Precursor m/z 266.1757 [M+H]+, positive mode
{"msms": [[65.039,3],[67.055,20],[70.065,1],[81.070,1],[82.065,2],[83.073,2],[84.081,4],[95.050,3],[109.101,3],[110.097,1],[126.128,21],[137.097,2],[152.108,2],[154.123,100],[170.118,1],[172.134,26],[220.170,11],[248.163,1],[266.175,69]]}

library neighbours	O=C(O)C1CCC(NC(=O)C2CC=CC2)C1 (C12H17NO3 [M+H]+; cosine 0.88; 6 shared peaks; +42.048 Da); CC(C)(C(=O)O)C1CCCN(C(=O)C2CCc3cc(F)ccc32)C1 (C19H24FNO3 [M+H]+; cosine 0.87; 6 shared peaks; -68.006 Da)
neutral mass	265.1678
formula	C15H23NO3
precursor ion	C15H24NO3+
fragments	172.134 C9H18NO2+; 154.123 C9H16NO+; 126.128 C8H16N+
smiles	CC(C)(C(=O)O)C1CCCN(C(=O)C2CC=CC2)C1
instrument	Bruker timsTOF Pro 2
collision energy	20/40/60 eV combined
ccs	159.0
